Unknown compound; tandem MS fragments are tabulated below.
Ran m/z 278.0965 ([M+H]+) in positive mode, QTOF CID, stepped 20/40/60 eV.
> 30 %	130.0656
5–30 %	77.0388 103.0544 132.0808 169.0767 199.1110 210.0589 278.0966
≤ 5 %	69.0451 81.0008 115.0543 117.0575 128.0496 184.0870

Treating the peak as [M+H]+ leaves a neutral of 278.0965 - 1.0073 = 277.0892 Da.
Considering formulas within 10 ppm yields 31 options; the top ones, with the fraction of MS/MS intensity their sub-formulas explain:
C21H11N +0.3 ppm, 79%
C11H9F2N7 +1.7 ppm, 95%
C8H10F3N7O -2.4 ppm, 89%
C13H15N3O2S +2.6 ppm, 100%
C14H16NO3P +8.8 ppm, 85%
In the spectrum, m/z 199.1110 is attributed to C12H13N3+ from C13H15N3O2S, which C11H9F2N7 cannot reproduce.
Best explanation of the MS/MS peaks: C13H15N3O2S (+2.6 ppm, RDBE 8).
Assign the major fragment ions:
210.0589 C10H12NO2S+, loss of C3H4N2
199.1110 C12H13N3+, loss of CH3O2S
169.0767 C11H9N2+, loss of C2H7NO2S
132.0808 C9H10N+, loss of C4H6N2O2S
130.0656 C9H8N+, loss of C4H8N2O2S
103.0544 C8H7+, loss of C5H9N3O2S
77.0388 C6H5+, loss of C7H11N3O2S; phenyl
The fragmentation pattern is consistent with CS(=O)(=O)N1CC(n2ccnc2)Cc2ccccc21, formula C13H15N3O2S.
